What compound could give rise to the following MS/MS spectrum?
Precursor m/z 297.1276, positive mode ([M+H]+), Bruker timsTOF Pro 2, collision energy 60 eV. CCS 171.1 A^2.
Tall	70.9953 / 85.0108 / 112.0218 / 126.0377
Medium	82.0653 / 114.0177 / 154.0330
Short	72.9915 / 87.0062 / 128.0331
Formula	C14H20N2O3S
Name	2-{1-[3-(2-methyl-1,3-thiazol-4-yl)propanoyl]piperidin-4-yl}acetic acid
Smiles	Cc1nc(CCC(=O)N2CCC(CC(=O)O)CC2)cs1
